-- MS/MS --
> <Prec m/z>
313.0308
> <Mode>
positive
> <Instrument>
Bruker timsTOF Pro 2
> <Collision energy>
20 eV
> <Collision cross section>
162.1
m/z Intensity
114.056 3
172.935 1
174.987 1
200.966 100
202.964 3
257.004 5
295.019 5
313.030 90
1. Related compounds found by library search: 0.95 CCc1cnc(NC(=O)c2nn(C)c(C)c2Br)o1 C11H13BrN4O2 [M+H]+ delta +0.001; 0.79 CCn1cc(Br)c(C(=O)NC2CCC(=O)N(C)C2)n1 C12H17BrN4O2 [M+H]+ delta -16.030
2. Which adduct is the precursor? [M+H]+
3. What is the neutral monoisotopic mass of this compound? 312.0222
4. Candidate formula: C11H13BrN4O2
5. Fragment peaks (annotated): 295.019 C11H12BrN4O+, 257.004 C8H10BrN4O+, 200.966 C6H6BrN2O+
6. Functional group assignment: amide; pyrazole; aryl bromide
7. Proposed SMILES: CCc1cnc(NC(=O)c2nn(CC)cc2Br)o1
